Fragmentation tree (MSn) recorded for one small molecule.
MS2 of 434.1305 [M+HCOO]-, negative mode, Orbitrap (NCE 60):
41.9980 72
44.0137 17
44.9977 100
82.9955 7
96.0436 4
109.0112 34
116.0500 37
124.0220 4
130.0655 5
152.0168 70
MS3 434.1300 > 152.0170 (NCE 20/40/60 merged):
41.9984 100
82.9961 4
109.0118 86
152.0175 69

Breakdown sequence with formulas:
C19H21FN5O4S- -(C12H15FN4O3)-> C7H6NOS-
1. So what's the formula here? C18H20FN5O2S
2. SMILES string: c1(NC(=O)NC(CCO)c2cccs2)nnn(Cc2ccccc2F)c1C
